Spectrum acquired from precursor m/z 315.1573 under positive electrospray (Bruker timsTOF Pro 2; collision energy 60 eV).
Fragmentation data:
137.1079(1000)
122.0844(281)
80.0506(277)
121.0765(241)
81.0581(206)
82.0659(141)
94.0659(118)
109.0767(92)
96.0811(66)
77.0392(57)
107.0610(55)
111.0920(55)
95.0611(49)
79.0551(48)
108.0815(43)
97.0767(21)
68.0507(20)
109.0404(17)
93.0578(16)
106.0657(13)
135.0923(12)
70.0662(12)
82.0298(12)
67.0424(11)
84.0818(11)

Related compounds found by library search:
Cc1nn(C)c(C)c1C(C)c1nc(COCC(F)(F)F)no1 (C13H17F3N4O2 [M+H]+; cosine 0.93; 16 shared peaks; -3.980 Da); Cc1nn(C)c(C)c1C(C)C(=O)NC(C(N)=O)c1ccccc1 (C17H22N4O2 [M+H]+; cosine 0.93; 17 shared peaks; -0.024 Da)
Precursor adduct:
[M+H]+
Molecular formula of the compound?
C15H18N6O2
Note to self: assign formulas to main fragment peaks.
137.1079 C8H13N2+; 122.0844 C7H10N2+; 121.0765 C7H9N2+; 94.0659 C6H8N+; 80.0506 C5H6N+
Tentative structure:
COc1cnc(-c2noc(C(C)c3c(C)nn(C)c3C)n2)cn1
